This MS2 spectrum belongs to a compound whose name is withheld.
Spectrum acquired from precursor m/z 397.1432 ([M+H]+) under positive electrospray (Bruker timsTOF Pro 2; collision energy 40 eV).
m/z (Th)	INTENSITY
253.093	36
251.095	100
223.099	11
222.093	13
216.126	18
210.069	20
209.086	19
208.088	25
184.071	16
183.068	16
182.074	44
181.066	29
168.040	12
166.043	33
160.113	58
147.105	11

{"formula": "C21H21ClN4O2", "smiles": "CCc1ccc(N2CCN(C(=O)C(=O)Nc3ccc(C#N)cc3)CC2)cc1Cl", "name": "2-[4-(3-chloro-4-ethylphenyl)piperazin-1-yl]-N-(4-cyanophenyl)-2-oxoacetamide"}
